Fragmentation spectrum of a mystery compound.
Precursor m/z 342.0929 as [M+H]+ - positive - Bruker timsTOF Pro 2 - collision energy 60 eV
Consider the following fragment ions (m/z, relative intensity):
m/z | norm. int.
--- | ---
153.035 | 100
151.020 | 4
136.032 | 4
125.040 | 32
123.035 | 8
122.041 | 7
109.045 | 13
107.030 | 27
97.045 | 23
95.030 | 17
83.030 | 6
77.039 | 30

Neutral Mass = 341.0846
Precursor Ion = C14H17FN3O4S+
Fragments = 153.035 C8H6FO2+, 125.040 C7H6FO+, 107.030 C7H4F+
Diagnostic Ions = 109.045 = fluorobenzyl
Formula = C14H16FN3O4S
Rdbe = 8
Groups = carboxylic acid; sulfonamide; benzene ring; imidazole; aryl fluoride
Smiles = O=C(O)c1ccc(F)c(CNS(=O)(=O)c2cn(C(C)C)cn2)c1
